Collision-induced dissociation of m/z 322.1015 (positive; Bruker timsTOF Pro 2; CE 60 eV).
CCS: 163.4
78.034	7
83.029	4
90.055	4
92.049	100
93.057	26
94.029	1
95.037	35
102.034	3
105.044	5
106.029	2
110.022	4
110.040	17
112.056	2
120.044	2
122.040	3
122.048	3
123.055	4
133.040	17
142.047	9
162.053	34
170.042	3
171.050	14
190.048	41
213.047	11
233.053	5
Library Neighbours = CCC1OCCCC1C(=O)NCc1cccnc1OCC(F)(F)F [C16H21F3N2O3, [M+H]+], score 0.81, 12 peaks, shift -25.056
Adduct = [M+H]+
Neutral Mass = 321.0936
Candidate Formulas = C12H14F3N3O4 (+1.8 ppm), C7H18ClF2N7OS (-2.5 ppm), C15H13F2N3O3 (+5.4 ppm), C12H20ClN3O3S (+8.8 ppm), C10H13F6N3O2 (+9.4 ppm); 61 CHNOPSFCl formulas within 10 ppm
Formula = C12H14F3N3O4
Precursor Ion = C12H15F3N3O4+
Smiles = O=C(O)CCNC(=O)NCc1cccnc1OCC(F)(F)F
